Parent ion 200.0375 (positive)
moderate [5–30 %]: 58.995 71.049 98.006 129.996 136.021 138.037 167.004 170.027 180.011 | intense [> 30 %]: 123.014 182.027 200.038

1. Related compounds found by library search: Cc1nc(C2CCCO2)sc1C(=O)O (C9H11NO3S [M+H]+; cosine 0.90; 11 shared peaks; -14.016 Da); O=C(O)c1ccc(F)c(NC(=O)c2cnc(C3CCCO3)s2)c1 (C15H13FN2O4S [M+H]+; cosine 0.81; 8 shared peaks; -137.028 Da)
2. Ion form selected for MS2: [M+H]+
3. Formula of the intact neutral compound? C8H9NO3S
4. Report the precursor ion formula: C8H10NO3S+
5. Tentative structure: O=C(O)c1cnc(C2CCCO2)s1
6. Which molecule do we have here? 2-(oxolan-2-yl)-1,3-thiazole-5-carboxylic acid
7. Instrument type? Orbitrap ID-X
8. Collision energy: NCE 20/30/60 merged
